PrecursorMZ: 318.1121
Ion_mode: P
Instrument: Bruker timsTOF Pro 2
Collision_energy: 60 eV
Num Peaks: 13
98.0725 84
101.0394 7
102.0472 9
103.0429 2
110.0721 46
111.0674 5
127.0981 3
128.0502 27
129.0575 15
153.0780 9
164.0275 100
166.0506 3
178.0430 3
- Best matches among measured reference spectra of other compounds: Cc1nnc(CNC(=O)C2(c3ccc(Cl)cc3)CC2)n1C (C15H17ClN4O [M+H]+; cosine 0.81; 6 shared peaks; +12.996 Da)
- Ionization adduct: [M+H]+
- Which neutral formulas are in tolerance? C15H16ClN5O (+1.5 ppm), C12H17ClFN5O2 (-2.1 ppm), C14H16N5O2P (+2.1 ppm), C15H24ClNS2 (+3.0 ppm); 55 CHNOPSFCl formulas within 10 ppm
- Give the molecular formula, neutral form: C15H16ClN5O
- Structure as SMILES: c1(CNC(=O)Cc2c[nH]c3cc(Cl)ccc23)nnc(C)n1C
